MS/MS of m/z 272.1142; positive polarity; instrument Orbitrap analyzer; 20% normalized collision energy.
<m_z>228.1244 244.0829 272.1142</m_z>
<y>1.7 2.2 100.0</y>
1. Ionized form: [M+H]+
2. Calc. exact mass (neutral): 271.1069
3. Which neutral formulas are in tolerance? C13H13N5O2 (0.0 ppm), C9H18FNO7 (+0.7 ppm), C13H21NOS2 (+1.7 ppm), C10H22FNO2S2 (-2.5 ppm), C8H13F4N5O (+4.8 ppm); 11 CHNOPSFCl formulas within 5 ppm
4. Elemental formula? C13H13N5O2
5. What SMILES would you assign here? c1nn(CC)c(C)c1-c1ccnc2cc(C(=O)O)nn12
